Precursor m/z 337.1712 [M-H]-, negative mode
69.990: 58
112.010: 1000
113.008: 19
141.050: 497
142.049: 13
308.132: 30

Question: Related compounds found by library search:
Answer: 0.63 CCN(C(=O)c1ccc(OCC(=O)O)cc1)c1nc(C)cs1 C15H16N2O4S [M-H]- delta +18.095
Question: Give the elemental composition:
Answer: C16H26N4O2S
Question: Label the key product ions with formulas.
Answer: 308.132 C14H20N4O2S-, 141.050 C6H9N2S-, 112.010 C4H4N2S-
Question: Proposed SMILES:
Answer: C(CNC(=O)CC1CCCC1)NC(=O)c1sc(NCC)nc1C
Question: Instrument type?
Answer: Bruker timsTOF Pro 2
Question: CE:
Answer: 40 eV
Question: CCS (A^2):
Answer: 185.4
